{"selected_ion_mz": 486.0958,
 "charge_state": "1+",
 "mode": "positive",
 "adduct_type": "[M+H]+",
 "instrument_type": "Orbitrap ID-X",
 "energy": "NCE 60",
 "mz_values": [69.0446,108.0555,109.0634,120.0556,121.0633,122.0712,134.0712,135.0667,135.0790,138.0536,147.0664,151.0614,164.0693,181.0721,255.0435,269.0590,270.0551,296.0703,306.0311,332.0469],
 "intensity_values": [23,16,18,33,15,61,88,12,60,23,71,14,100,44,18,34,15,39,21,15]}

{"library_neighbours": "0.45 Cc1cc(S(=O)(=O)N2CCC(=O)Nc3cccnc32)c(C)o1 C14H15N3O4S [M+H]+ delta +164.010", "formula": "C20H17Cl2N9O2", "fragments": "181.0721 C7H9N4O2+; 147.0664 C7H7N4+; 135.0790 C7H9N3+; 134.0712 C7H8N3+; 122.0712 C6H8N3+", "smiles": "Nc1nc(NCCNc2ncc(-n3ccnc3)c(-c3ccc(Cl)cc3Cl)n2)ccc1[N+](=O)[O-]"}
